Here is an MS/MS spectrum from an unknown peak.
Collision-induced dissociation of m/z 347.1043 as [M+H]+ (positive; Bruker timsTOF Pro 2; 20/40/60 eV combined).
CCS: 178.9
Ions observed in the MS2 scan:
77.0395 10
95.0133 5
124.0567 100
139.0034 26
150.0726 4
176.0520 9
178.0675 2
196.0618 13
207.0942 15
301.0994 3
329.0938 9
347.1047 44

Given [M+H]+, one obtains M = 347.1043 - 1.0073 = 346.0970 Da.
Formula: C17H15FN2O5, +1.5 ppm, RDBE 11 (one of 102 candidates at 10 ppm).
Main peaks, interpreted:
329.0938 C17H14FN2O4+, loss of water (H2O)
301.0994 C16H14FN2O3+, loss of formic acid (or H2O + CO) (CH2O2)
207.0942 C11H12FN2O+, loss of C6H4O4
176.0520 C10H7FNO+, loss of C7H9NO4
150.0726 C9H9FN+, loss of C8H7NO5
124.0567 C7H7FN+, loss of C10H9NO5
95.0133 C5H3O2+, loss of C12H13FN2O3
Proposed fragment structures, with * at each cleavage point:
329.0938 *C(=O)c1ccc(C(=O)N(C)C2CCN(c3ccccc3F)C2=O)o1
301.0994 *c1ccc(C(=O)N(C)C2CCN(c3ccccc3F)C2=O)o1
207.0942 *N(C)C1CCN(c2ccccc2F)C1=O
176.0520 *C1CCN(c2ccccc2F)C1=O
Here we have 5-{[1-(2-fluorophenyl)-2-oxopyrrolidin-3-yl](methyl)carbamoyl}furan-2-carboxylic acid, C17H15FN2O5, whose SMILES is CN(C(=O)c1ccc(C(=O)O)o1)C1CCN(c2ccccc2F)C1=O.
